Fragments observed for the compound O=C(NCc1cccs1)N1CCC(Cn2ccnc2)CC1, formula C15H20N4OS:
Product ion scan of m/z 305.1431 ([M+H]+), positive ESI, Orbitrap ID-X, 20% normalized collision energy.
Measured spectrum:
98.0961 (100) = C6H12N+
305.1438 (68) = C15H21N4OS+
97.0103 (41) = C5H5S+
237.1058 (34) = C12H17N2OS+
141.1019 (5) = C7H13N2O+
136.0753 (5) = C8H10NO+
91.0537 (5)
221.1392 (4) = C11H17N4O+
